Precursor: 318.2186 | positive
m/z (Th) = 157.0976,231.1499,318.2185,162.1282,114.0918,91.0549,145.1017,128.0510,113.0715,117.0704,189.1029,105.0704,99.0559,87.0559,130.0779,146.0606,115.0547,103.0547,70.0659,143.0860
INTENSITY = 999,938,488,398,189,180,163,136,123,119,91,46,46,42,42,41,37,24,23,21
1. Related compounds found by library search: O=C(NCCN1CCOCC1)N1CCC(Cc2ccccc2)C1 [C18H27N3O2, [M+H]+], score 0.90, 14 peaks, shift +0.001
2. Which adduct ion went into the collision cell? [M+H]+
3. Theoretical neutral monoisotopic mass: 317.2103
4. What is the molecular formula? C18H27N3O2
5. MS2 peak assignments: 231.1499 C14H19N2O+; 162.1282 C11H16N+; 157.0976 C7H13N2O2+; 145.1017 C11H13+; 128.0510 C9H6N+; 114.0918 C6H12NO+; 113.0715 C5H9N2O+; 91.0549 C7H7+
6. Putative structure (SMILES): C1C(c2ccccc2)CN(C(=O)NCCN2CCOCC2)C1C
7. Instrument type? Bruker timsTOF Pro 2
8. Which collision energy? 20/40/60 eV combined
9. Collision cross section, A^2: 183.6
